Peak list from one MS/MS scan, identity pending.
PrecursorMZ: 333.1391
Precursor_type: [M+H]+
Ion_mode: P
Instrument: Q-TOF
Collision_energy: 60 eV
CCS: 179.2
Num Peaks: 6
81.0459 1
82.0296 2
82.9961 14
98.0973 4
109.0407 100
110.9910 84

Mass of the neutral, [M+H]+ basis: 333.1391 - 1.0073 = 332.1318 Da
Accurate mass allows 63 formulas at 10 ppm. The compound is C16H20N4O2S (+3.4 ppm, 9 rings plus double bonds).
Peak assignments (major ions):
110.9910 C5H3OS+, loss of C11H18N4O
109.0407 C5H5N2O+, loss of C11H16N2OS
98.0973 C6H12N+, loss of C10H9N3O2S
82.9961 C4H3S+, loss of C12H18N4O2
Annotated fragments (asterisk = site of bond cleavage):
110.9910 *C(=O)c1ccsc1
109.0407 *C(=O)c1cnn(C)c1
98.0973 *CC1CCN(*)CC1
82.9961 *c1ccsc1
So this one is 1-methyl-N-{[1-(thiophene-3-carbonyl)piperidin-4-yl]methyl}-1H-pyrazole-4-carboxamide, C16H20N4O2S, with SMILES Cn1cc(C(=O)NCC2CCN(C(=O)c3ccsc3)CC2)cn1.
